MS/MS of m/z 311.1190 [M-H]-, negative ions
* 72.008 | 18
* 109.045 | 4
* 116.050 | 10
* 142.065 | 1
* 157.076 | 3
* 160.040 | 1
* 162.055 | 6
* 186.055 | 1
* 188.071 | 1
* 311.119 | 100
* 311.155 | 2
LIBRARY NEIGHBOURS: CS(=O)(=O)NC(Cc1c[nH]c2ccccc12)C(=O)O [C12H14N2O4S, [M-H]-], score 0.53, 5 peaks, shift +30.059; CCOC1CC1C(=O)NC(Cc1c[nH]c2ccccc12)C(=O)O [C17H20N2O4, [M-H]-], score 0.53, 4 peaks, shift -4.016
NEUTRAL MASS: 312.1274
FORMULA: C18H17FN2O2
PRECURSOR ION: C18H16FN2O2-
FRAGMENTS: 162.055 C9H8NO2-, 116.050 C8H6N-, 109.045 C7H6F-, 72.008 C2H2NO2-
NAME: N-(2-fluorobenzyl)tryptophan
SMILES: c1(F)ccccc1CNC(Cc1c[nH]c2ccccc12)C(=O)O
INSTRUMENT: Orbitrap ID-X
COLLISION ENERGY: 20% (normalized)
